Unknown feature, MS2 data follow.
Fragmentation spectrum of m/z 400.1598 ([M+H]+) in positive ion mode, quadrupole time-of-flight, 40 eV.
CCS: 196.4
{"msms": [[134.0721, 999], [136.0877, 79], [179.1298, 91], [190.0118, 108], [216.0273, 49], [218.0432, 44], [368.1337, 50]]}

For [M+H]+ the neutral molecule weighs 400.1598 - 1.0073 = 399.1525.
Mass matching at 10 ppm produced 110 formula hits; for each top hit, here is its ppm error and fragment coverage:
C14H21F4N5O4 -1.1 ppm, 100%
C12H26N5O8P +1.6 ppm, 100%
C17H20F3N5O3 +1.8 ppm, 100%
C13H22N9O4P -1.8 ppm, 100%
Equally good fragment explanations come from C17H20F3N5O3 and C14H21F4N5O4. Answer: C17H20F3N5O3, with +1.8 ppm error and RDBE 9.
Given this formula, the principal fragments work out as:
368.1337 C16H17F3N5O2+, loss of methanol (CH4O)
218.0432 C9H7F3NO2+, loss of C8H14N4O
216.0273 C9H5F3NO2+, loss of C8H16N4O
190.0118 C7H3F3NO2+, loss of C10H18N4O
Correct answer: CCOc1nc(C(F)(F)F)ccc1C(=O)NC1CCc2nc(COC)nn2C1 with formula C17H20F3N5O3
